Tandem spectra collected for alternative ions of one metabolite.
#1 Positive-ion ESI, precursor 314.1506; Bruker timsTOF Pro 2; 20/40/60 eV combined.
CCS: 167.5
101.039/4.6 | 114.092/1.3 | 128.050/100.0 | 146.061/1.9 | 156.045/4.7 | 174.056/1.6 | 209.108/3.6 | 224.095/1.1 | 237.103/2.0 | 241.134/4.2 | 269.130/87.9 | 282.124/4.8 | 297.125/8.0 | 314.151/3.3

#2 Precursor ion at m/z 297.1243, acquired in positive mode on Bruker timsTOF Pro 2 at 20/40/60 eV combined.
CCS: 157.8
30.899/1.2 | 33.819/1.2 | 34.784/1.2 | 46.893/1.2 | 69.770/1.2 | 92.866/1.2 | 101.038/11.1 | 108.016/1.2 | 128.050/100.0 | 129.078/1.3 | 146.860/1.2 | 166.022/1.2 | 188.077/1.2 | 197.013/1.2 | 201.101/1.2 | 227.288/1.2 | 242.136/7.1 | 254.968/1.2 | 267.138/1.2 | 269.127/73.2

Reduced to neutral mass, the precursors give 313.1433 from 314.1506 as [M+H]+, 313.1436 from 297.1243 as [M+H-NH3]+.
formula	C17H19N3O3
fragments	from the [M+H]+ precursor, 297.125 C17H17N2O3+, 282.124 C16H16N3O2+, 269.130 C16H17N2O2+, 156.045 C10H6NO+, 128.050 C9H6N+
smiles	COCC1(C(N)=O)CCCN1C(=O)c1nccc2ccccc12
